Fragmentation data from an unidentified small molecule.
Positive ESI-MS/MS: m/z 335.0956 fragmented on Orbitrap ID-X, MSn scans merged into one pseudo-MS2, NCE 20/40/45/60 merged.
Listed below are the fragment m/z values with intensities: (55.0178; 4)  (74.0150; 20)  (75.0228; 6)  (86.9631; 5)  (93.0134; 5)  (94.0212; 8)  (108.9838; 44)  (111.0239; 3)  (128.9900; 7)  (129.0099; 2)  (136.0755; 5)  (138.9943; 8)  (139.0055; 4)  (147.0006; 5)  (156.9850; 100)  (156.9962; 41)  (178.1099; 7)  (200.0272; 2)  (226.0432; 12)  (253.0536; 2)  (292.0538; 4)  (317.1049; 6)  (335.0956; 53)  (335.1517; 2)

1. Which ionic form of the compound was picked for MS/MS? [M+H-H2O]+
2. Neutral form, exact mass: 352.0990
3. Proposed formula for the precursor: C17H17ClFN2O2+
4. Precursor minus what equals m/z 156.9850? C10H14N2O
5. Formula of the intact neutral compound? C17H18ClFN2O3
6. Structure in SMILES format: O=C(c1c(F)cccc1Cl)N1CCN(CC(O)c2ccco2)CC1
